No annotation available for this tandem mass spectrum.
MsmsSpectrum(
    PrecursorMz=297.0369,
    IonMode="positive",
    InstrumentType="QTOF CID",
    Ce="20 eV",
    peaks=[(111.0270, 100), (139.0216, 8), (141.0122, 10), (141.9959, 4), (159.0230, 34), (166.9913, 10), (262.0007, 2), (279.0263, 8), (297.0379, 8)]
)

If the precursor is [M+H]+, then M = 297.0369 - 1.0073 = 296.0296 Da.
Mass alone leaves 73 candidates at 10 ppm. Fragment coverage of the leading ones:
C10H6F2N6OS +1.5 ppm, 92%
C9H13FN2O4S2 -1.5 ppm, 94%
C12H12N2O3S2 +2.3 ppm, 100%
C7H7F3N6O2S -2.4 ppm, 95%
C8H11F2N4O2PS -4.1 ppm, 95%
Fragments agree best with C12H12N2O3S2, which has 8 rings plus double bonds and a +2.3 ppm error.
Fragment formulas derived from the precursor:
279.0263 C12H11N2O2S2+, loss of water (H2O)
166.9913 C6H3N2O2S+, loss of C6H10OS
159.0230 C5H7N2O2S+, loss of C7H6OS
141.9959 C5H4NO2S+, loss of C7H9NOS
141.0122 C5H5N2OS+, loss of C7H8O2S
139.0216 C7H7OS+, loss of C5H6N2O2S
111.0270 C6H7S+, loss of C6H6N2O3S
Fragment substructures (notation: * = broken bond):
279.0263 *C(=O)c1csc(CNC(=O)C(C)c2cccs2)n1
166.9913 *C(=O)NCc1nc(C(*)=O)cs1
159.0230 *NCc1nc(C(=O)O)cs1
141.9959 *Cc1nc(C(=O)O)cs1
Which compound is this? 2-{[2-(thiophen-2-yl)propanamido]methyl}-1,3-thiazole-4-carboxylic acid, C12H12N2O3S2, SMILES CC(C(=O)NCc1nc(C(=O)O)cs1)c1cccs1.
